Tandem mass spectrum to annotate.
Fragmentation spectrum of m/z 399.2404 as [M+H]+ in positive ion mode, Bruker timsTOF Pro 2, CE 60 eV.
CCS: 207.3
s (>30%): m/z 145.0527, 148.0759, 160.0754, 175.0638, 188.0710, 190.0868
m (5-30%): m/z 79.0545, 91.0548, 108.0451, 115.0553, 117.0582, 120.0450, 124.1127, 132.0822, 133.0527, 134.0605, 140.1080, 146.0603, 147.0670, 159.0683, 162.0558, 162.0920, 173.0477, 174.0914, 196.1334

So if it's [M+H]+, the molecule itself is 399.2404 - 1.0073 = 398.2331 Da.
Mass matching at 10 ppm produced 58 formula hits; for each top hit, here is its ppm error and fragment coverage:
C15H30N10OS +1.6 ppm, 96%
C22H30N4O3 +3.3 ppm, 100%
C17H28F2N8O -5.8 ppm, 96%
C16H31N8O2P +5.9 ppm, 96%
The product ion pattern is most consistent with C22H30N4O3 (mass error +3.3 ppm, RDBE 10).
Going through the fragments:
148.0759 C9H10NO+, loss of C13H21N3O2
145.0527 C7H5N4+, loss of C15H26O3
140.1080 C8H14NO+, loss of C14H17N3O2
133.0527 C6H5N4+, loss of C16H26O3
120.0450 C7H6NO+, loss of C15H25N3O2
115.0553 C9H7+, loss of C13H24N4O3
108.0451 C6H6NO+, loss of C16H25N3O2
Putative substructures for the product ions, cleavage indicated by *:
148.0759 *C(=O)N1CC2CCCC(C1)C2*
140.1080 *N1CC2CCCC(C1)C2O
This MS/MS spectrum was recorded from C(C)c1c(C(=O)N2CC3CCCC(C2)C3O)nnn1-c1ccc(OC(C)C)cc1, which has the formula C22H30N4O3.
